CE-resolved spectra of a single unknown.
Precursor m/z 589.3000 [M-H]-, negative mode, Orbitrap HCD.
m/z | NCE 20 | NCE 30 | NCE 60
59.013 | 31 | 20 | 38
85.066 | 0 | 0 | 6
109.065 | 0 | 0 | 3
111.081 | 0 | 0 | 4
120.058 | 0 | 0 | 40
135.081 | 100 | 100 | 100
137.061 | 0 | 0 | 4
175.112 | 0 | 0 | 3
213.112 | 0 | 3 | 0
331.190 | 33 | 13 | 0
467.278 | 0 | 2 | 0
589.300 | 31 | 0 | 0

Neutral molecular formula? C32H46O10. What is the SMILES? C(C)(=O)OC(C)(C)C=CC(=O)C(C)(O)C1C(O)CC2(C)C3CC=C(C(C)(C)C(=O)O)C(CC(=O)O)C3(C)C(=O)CC12C.
